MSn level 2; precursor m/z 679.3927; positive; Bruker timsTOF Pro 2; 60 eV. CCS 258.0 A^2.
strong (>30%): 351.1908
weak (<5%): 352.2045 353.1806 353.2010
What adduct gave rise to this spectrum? [2M+Na]+
Suggest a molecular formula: C17H24N6O
Give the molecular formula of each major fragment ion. 351.1908 C17H24N6NaO+
Determine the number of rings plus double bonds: 9
